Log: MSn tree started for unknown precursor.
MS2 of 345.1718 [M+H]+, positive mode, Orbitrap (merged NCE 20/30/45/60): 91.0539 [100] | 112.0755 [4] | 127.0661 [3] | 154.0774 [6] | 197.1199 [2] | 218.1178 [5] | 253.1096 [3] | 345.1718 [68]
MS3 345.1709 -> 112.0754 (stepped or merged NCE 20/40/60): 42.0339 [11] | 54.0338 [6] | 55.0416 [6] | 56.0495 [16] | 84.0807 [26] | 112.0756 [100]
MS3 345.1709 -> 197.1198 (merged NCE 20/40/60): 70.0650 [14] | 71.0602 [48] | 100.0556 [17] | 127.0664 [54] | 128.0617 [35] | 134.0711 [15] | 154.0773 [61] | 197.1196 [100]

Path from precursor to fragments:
C18H22FN4O2+ -(C12H12FN3O)-> C6H10NO+
C18H22FN4O2+ -(C9H8O2)-> C9H14FN4+
Q: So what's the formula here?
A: C18H21FN4O2
Q: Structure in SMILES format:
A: Cc1ncnc(N2CCN(C(=O)COCc3ccccc3)CC2)c1F
